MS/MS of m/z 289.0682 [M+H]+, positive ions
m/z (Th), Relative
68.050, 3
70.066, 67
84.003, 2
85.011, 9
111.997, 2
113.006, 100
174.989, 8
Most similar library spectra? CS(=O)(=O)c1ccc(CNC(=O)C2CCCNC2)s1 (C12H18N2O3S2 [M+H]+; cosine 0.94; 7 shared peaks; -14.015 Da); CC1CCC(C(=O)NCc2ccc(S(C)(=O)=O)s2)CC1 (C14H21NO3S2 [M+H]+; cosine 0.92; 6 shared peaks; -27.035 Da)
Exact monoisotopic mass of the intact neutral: 288.0602
Give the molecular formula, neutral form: C11H16N2O3S2
The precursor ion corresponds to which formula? C11H17N2O3S2+
Lost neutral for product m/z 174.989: C5H10N2O
Name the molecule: N-[(5-methanesulfonylthiophen-2-yl)methyl]pyrrolidine-2-carboxamide
Assigned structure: s1c(CNC(=O)C2CCCN2)ccc1S(C)(=O)=O
MS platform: Bruker timsTOF Pro 2
Which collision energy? 40 eV
Collision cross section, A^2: 169.9
